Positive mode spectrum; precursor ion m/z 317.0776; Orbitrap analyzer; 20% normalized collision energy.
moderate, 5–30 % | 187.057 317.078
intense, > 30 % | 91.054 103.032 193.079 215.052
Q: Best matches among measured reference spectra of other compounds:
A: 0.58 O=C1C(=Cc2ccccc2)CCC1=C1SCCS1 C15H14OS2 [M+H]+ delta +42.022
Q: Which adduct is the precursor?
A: [M+H]+
Q: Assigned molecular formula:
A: C16H16N2OS2
Q: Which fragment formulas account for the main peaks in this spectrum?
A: 193.079 C10H13N2S+; 103.032 C3H7N2S+; 91.054 C7H7+
Q: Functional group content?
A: amide; thioether; benzene ring; thiophene
Q: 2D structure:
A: O=C(Cc1cccs1)N1CCN=C1SCc1ccccc1
